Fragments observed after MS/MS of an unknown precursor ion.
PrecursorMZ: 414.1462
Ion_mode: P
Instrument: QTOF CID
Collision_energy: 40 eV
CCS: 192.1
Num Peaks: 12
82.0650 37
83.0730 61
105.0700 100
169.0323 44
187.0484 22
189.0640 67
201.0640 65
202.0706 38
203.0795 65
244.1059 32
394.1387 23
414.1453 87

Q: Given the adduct [M+H]+, what is the neutral mass? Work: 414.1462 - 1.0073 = 413.1389 Da.
Mass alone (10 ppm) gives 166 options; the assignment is C19H22F3N3O2S, error +1.1 ppm, RDBE 9.
Main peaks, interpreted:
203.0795 C9H10F3N2+, loss of C10H13NO2S
201.0640 C9H8F3N2+, loss of C10H15NO2S
189.0640 C8H8F3N2+, loss of C11H15NO2S
105.0700 C8H9+, loss of C11H14F3N3O2S
83.0730 C5H9N+, loss of C14H14F3N2O2S
The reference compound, Cc1ccc(S(=O)(=O)N2CCCN(c3ccc(C(F)(F)F)cn3)CC2)cc1C, has the formula C19H22F3N3O2S.
